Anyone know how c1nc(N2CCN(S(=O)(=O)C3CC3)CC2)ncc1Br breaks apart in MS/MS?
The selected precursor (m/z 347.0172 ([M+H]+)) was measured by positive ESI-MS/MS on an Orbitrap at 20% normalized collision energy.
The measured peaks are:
'69.057': 10 / '198.973': 13 / '242.016': 13 / '347.017': 100
